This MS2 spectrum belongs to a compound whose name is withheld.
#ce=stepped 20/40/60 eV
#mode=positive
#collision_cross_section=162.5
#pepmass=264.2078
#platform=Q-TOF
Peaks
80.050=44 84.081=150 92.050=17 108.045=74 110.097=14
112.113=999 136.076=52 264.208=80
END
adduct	[M+H]+
neutral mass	263.1998
fragments	112.113 C7H14N+; 108.045 C6H6NO+; 84.081 C5H10N+
formula	C15H25N3O
rdbe	5
groups	secondary amine; tertiary amine; pyridine; piperidine
smiles	CCOc1ncccc1CNC1CCCN(CC)C1
